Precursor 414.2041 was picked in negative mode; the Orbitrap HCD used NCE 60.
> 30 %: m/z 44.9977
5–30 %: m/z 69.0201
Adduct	[M+HCOO]-
Formula	C21H27N3O3
Smiles	C(NC(=O)N1CCOC(CCc2ccccc2)C1)c1noc2c1CCCC2
Name	2-(2-phenylethyl)-N-[(4,5,6,7-tetrahydro-1,2-benzoxazol-3-yl)methyl]morpholine-4-carboxamide
